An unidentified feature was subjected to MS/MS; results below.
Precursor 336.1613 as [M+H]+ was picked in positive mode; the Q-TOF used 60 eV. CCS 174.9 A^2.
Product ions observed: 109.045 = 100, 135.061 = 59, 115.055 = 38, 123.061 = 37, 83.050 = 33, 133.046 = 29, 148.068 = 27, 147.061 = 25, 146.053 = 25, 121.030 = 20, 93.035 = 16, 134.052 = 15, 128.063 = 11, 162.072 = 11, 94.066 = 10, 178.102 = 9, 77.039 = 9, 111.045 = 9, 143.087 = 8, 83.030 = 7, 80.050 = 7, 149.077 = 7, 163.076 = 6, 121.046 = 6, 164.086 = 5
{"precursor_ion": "C18H23FNO4+", "fragments": "135.061 C9H8F+; 133.046 C9H6F+; 123.061 C8H8F+; 109.045 C7H6F+; 83.050 C5H7O+", "formula": "C18H22FNO4", "smiles": "CC1CCN(C(=O)C2=CC(O)C(O)C(O)C2)C1c1cccc(F)c1"}
